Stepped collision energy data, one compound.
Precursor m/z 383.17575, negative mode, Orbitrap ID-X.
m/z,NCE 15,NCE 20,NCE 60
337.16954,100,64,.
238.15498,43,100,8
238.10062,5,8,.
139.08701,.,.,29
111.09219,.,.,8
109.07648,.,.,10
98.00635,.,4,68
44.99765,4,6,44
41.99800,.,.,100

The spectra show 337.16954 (C16H25N4O2S-) as the strongest signal at low energy, with 41.99800 (CNO-) taking its place at high energy.
{"adduct": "[M+HCOO]-", "fragments": "337.16954 C16H25N4O2S-, 238.15498 C12H20N3O2-, 139.08701 C7H11N2O-, 98.00635 C4H4NS-, 41.99800 CNO-", "formula": "C16H26N4O2S", "smiles": "CC(C)(C)NC(=O)N1CCC(CNC(=O)Nc2cccs2)CC1"}
